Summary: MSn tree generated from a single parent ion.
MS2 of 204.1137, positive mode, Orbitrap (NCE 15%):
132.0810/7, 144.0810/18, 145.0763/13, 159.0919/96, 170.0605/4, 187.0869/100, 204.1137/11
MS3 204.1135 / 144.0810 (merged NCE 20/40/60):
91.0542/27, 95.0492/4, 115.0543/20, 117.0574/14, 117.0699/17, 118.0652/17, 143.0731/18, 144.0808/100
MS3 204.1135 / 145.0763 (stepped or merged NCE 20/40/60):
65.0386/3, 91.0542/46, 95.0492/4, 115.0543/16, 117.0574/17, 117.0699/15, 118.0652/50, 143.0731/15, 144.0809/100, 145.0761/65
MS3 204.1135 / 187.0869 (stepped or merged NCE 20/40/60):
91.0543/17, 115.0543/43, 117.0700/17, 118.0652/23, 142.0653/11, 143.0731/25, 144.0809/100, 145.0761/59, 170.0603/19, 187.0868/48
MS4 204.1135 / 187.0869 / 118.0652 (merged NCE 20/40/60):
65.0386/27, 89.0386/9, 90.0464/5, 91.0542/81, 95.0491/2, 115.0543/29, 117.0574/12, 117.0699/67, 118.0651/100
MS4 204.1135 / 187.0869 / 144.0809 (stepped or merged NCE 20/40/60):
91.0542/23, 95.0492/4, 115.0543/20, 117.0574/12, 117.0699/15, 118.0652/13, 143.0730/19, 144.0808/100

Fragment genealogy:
C11H14N3O+, minus CH4N2O gives C10H10N+
C11H14N3O+, minus C2H5NO gives C9H9N2+
C11H14N3O+, minus H3N gives C11H11N2O+, minus C3H3NO gives C8H8N+
C11H14N3O+, minus H3N gives C11H11N2O+, minus CHNO gives C10H10N+
ADDUCT	[M+H]+
FORMULA	C11H13N3O
NAME	L-Tryptophanamide
SMILES	NC(=O)C(N)Cc1c[nH]c2ccccc12
